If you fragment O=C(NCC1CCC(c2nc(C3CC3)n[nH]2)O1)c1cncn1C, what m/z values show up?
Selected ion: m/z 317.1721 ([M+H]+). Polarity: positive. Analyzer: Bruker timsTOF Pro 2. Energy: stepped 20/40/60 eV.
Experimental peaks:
mz[81.0463]=8 "C4H5N2+"
mz[83.0617]=9 "C4H7N2+"
mz[109.0407]=56 "C5H5N2O+"
mz[136.0880]=2 "C7H10N3+"
mz[138.0672]=4 "C6H8N3O+"
mz[148.0877]=3 "C8H10N3+"
mz[162.1034]=3 "C9H12N3+"
mz[174.1036]=14 "C10H12N3+"
mz[191.1297]=2 "C10H15N4+"
mz[192.1146]=7 "C10H14N3O+"
mz[217.1090]=2 "C11H13N4O+"
mz[235.1200]=14 "C11H15N4O2+"
mz[299.1626]=14 "C15H19N6O+"
mz[317.1725]=100 "C15H21N6O2+"
